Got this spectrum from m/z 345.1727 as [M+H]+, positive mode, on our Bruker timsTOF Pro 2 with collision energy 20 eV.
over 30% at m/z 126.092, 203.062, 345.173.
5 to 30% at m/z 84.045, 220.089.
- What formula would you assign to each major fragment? 220.089 C11H11FN3O+; 203.062 C11H8FN2O+; 126.092 C7H12NO+; 84.045 C4H6NO+
- Mass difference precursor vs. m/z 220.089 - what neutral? C7H11NO
- Elemental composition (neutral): C18H21FN4O2
- Assigned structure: CC(C)N1CC(NC(=O)c2cc(-c3ccc(F)cc3)n(C)n2)CC1=O
